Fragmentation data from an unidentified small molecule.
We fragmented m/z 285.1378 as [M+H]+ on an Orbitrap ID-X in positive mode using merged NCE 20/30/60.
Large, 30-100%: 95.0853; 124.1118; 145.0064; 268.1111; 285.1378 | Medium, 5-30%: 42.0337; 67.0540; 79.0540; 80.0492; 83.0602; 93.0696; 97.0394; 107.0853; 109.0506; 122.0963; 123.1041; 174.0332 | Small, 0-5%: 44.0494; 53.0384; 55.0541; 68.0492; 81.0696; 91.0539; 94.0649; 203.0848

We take [M+H]+, so the intact neutral weighs 285.1378 - 1.0073 = 284.1305 Da.
Of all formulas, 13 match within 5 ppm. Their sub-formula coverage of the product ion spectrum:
C12H20N4O2S -0.6 ppm, 100%
C10H14F2N8 -1.5 ppm, 82%
C12H17F5N2 -2.3 ppm, 80%
C20H16N2 -2.9 ppm, 81%
Peak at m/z 145.0064: consistent with C4H5N2O2S+ from C12H20N4O2S, impossible for C10H14F2N8.
With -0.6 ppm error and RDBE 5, C12H20N4O2S fits the fragments better than the alternatives.
Fragment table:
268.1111 C12H18N3O2S+, loss of ammonia (H3N)
174.0332 C5H8N3O2S+, loss of C7H13N
145.0064 C4H5N2O2S+, loss of C8H16N2
124.1118 C8H14N+, loss of C4H7N3O2S
122.0963 C8H12N+, loss of C4H9N3O2S
95.0853 C7H11+, loss of C5H10N4O2S
42.0337 C2H4N+, loss of C10H17N3O2S
Substructures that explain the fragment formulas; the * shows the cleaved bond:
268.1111 *C1CCCC2CN(S(=O)(=O)c3cn[nH]c3C)CC12
145.0064 *S(=O)(=O)c1cn[nH]c1C
122.0963 *C1CCCC2CN(*)CC12
What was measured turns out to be Cc1[nH]ncc1S(=O)(=O)N1CC2CCCC(N)C2C1, i.e. C12H20N4O2S.
